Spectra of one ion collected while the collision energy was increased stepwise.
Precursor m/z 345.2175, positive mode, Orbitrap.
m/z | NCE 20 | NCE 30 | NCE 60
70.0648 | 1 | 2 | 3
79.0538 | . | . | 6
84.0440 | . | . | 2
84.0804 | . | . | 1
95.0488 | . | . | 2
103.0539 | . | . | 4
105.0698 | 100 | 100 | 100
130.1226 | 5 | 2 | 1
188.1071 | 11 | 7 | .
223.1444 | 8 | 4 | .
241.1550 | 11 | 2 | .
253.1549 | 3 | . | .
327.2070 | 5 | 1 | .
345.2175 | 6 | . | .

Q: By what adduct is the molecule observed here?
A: [M+H]+
Q: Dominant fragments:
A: 241.1550 C12H21N2O3+, 188.1071 C12H14NO+, 105.0698 C8H9+
Q: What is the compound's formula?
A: C20H28N2O3
Q: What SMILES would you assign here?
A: Cc1ccc(CN2C(=O)CCC2C(=O)N2CCCC2CC(C)O)cc1
